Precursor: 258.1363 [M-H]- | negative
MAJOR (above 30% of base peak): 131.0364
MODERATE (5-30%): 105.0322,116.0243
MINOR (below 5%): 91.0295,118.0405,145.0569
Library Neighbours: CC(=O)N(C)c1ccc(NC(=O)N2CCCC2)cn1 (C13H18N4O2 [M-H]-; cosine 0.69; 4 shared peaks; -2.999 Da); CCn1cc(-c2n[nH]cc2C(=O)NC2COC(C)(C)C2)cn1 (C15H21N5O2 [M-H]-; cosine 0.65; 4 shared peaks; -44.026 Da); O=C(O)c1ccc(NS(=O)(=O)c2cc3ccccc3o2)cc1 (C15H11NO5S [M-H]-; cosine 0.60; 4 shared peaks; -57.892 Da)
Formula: C13H17N5O
Smiles: CC(=O)N1CCC(CNc2ncnc3[nH]ccc23)C1
Instrument: Bruker timsTOF Pro 2
Collision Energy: 60 eV
Ccs: 165.7
